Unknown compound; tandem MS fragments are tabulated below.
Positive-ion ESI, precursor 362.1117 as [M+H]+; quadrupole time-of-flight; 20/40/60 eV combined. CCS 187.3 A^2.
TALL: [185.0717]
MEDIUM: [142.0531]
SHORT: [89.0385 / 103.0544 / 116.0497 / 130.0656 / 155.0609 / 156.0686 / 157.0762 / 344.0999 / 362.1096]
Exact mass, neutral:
361.1038
Precursor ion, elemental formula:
C18H15F3N3O2+
Peak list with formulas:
142.0531 C9H6N2+
Lost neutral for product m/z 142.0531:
C9H9F3NO2
Which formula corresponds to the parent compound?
C18H14F3N3O2
Functional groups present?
amide, benzene ring, pyrazole, aryl fluoride
State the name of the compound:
N-[4-(difluoromethoxy)-3-fluorophenyl]-5-methyl-1-phenyl-1H-pyrazole-3-carboxamide
Output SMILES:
Cc1cc(C(=O)Nc2ccc(OC(F)F)c(F)c2)nn1-c1ccccc1
